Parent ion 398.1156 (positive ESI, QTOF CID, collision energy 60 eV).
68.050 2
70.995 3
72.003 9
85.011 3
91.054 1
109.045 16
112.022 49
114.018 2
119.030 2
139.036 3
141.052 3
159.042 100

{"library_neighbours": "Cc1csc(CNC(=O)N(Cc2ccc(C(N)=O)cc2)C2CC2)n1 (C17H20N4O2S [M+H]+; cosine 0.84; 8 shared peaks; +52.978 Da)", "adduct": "[M+H]+", "candidate_formulas": "C23H15F4NO (-1.6 ppm), C18H18F3N3O2S (+2.9 ppm), C23H15N3O4 (+5.2 ppm), C24H16FN3S (+8.6 ppm); 170 CHNOPSFCl formulas within 10 ppm", "formula": "C18H18F3N3O2S", "fragments": "159.042 C8H6F3+; 112.022 C5H6NS+; 109.045 C7H6F+", "smiles": "c1ccc(C(F)(F)F)cc1CN1CC(C(=O)NCc2nc(C)cs2)CC1=O"}
